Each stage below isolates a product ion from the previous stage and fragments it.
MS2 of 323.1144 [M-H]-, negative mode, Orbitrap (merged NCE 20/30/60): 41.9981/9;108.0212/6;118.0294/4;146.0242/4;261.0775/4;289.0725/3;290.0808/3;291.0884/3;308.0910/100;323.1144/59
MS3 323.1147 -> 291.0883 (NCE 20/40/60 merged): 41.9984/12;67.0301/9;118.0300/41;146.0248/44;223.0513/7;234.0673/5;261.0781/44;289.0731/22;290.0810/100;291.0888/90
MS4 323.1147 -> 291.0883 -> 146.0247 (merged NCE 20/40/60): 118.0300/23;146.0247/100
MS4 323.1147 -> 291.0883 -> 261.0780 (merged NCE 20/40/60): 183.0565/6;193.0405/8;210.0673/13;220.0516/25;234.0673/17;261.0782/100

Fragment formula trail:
C17H15N4O3- -(CH4O)-> C16H11N4O2- -(C8H7N3)-> C8H4NO2-
C17H15N4O3- -(CH4O)-> C16H11N4O2- -(CH2O)-> C15H9N4O-
formula	C17H16N4O3
smiles	COc1ccc(O)c(C(=O)NCc2ccc(-n3ccnc3)nc2)c1
